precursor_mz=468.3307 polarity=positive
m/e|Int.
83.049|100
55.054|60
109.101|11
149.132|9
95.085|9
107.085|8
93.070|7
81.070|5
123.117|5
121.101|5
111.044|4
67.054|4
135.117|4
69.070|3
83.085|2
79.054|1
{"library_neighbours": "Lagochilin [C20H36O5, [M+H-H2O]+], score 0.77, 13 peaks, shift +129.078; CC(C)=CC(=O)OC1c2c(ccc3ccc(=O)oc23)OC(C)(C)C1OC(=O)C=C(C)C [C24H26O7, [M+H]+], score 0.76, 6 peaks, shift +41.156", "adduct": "[M+NH4]+", "neutral_mass": "450.2981", "candidate_formulas": "C15H35F5N10 (+0.5 ppm), C24H41F3O4 (+2.6 ppm), C26H42O6 (-2.8 ppm); 23 CHNOPSFCl formulas within 5 ppm", "formula": "C26H42O6", "smiles": "C=C1CCCC2(C)CCC(C(C)(C)OC3OC(C)C(O)C(O)C3OC(=O)C(C)=CC)CC12", "instrument": "Orbitrap ID-X", "collision_energy": "60% (normalized)"}
